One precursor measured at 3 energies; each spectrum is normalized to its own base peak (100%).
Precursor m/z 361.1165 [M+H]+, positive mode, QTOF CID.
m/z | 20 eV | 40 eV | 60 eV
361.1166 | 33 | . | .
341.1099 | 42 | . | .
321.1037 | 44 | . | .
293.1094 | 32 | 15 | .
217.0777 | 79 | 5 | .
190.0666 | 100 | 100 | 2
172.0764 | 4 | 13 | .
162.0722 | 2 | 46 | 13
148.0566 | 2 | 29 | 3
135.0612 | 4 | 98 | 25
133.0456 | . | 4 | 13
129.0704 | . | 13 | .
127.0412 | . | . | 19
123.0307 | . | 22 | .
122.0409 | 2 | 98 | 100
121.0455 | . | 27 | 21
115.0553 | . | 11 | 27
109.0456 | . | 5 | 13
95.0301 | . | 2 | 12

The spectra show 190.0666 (C11H9FNO+) as the strongest signal at low energy, with 122.0409 (C4H6F2NO+) taking its place at high energy.
FRAGMENTS: 341.1099 C19H15F2N2O2+; 321.1037 C19H14FN2O2+; 217.0777 C12H10FN2O+; 190.0666 C11H9FNO+; 127.0412 C9H5N+; 123.0307 C6H5NO2+; 122.0409 C4H6F2NO+
FORMULA: C19H15F3N2O2
SMILES: O=C(NCCc1coc(-c2ccc(F)cc2)n1)C(F)(F)c1ccccc1
